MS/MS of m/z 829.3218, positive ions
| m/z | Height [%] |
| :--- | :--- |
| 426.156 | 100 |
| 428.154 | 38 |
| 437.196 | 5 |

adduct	[2M+Na]+
neutral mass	403.1663
formula	C21H26ClN3O3
precursor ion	C42H52Cl2N6NaO6+
instrument	Bruker timsTOF Pro 2
collision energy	40 eV
ccs	278.1
